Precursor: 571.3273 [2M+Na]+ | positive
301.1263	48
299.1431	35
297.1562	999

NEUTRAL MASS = 274.1681
FORMULA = C16H22N2O2
INSTRUMENT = Bruker timsTOF Pro 2
COLLISION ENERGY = 20 eV
